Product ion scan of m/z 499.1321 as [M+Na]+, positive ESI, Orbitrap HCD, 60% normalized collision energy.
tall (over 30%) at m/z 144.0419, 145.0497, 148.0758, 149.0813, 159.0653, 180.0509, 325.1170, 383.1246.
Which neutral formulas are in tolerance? C22H24N2O10 (-0.5 ppm), C13H21ClF4N10O3 (+1.3 ppm), C23H31ClF2O2S2 (+1.4 ppm), C20H30Cl2N4O3S (+2.8 ppm); 187 CHNOPSFCl formulas within 5 ppm. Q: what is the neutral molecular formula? C22H24N2O10. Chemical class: Carboxylic acids and derivatives / Tetracarboxylic acids and derivatives. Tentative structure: O=C(O)CN(CC(=O)O)c1ccccc1OCCOc1ccccc1N(CC(=O)O)CC(=O)O. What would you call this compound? BAPTA.
